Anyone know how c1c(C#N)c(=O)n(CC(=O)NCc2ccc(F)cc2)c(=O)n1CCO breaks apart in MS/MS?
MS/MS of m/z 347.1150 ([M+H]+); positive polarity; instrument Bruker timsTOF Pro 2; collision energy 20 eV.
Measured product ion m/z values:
Large (> 30 %)	109.0456 222.0518
Medium (5–30 %)	182.0566 194.0568
